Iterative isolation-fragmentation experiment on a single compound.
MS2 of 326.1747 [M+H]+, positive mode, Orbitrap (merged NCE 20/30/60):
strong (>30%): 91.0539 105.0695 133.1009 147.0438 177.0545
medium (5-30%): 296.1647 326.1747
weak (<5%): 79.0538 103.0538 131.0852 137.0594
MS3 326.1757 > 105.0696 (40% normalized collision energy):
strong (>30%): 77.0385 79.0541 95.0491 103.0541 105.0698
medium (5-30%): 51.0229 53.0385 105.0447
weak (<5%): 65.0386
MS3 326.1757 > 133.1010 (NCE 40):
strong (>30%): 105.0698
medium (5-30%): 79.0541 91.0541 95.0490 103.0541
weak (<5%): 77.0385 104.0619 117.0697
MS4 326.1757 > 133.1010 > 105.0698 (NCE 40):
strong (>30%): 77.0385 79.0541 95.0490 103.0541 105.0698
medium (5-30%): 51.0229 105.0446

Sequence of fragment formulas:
C20H24NO3+ -(C12H15NO3)-> C8H9+
C20H24NO3+ -(C10H11NO3)-> C10H13+ -(C2H4)-> C8H9+
1. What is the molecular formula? C20H23NO3
2. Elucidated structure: CCc1ccc(CCNC(=O)c2ccc(C3(O)COC3)cc2)cc1
